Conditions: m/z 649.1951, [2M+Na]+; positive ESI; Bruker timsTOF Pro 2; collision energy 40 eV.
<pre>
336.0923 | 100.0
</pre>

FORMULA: C17H13F2N3O
